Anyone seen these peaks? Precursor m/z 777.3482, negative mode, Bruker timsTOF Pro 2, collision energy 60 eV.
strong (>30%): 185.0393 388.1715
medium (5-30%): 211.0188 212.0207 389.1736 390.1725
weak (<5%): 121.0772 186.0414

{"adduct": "[2M-H]-", "formula": "C20H27N3O3S", "smiles": "CC(C)C(CNC(=O)NCc1cccc(S(N)(=O)=O)c1)Cc1ccccc1", "name": "1-(2-benzyl-3-methylbutyl)-3-[(3-sulfamoylphenyl)methyl]urea"}
